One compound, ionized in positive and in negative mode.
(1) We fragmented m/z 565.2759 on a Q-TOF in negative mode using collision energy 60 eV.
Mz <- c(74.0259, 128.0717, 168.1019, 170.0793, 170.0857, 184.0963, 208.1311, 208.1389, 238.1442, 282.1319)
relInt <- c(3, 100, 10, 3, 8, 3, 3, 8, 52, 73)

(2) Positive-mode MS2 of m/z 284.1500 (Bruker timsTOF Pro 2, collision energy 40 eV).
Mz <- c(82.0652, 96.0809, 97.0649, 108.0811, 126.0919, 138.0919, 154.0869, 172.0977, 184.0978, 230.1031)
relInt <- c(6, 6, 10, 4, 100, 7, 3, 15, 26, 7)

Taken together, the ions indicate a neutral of 283.1416 from 565.2759 as [2M-H]-, 283.1427 from 284.1500 as [M+H]+.
FORMULA	C14H21NO5
FRAGMENTS	from the [2M-H]- precursor, 282.1319 C14H20NO5-, 238.1442 C13H20NO3-, 168.1019 C9H14NO2-, 128.0717 C6H10NO2-, 74.0259 C2H4NO2-
NAME	(3aS,7aS)-2-[2-(cyclopropylmethoxy)acetyl]-octahydropyrano[3,4-c]pyrrole-7a-carboxylic acid
SMILES	O=C(COCC1CC1)N1CC2COCCC2(C(=O)O)C1
